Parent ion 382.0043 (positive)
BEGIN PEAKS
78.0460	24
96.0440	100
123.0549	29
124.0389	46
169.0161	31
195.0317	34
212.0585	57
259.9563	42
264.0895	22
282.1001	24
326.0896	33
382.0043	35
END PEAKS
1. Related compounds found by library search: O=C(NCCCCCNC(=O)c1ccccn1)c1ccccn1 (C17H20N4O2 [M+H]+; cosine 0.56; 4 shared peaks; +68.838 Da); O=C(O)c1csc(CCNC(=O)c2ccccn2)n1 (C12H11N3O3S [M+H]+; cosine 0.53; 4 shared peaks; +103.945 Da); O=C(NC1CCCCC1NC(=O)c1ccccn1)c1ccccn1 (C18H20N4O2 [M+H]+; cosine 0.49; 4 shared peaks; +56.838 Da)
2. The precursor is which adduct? [M+H]+
3. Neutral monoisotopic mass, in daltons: 380.9974
4. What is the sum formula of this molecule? C14H12IN3O2
5. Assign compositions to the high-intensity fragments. 259.9563 C8H7INO+; 123.0549 C6H7N2O+; 78.0460 C6H6+
6. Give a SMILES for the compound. COc1ccc(C=NNC(=O)c2ccccn2)cc1I
7. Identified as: N-[(E)-(3-iodo-4-methoxyphenyl)methylideneamino]pyridine-2-carboxamide
8. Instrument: Orbitrap ID-X
9. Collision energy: merged NCE 20/30/60
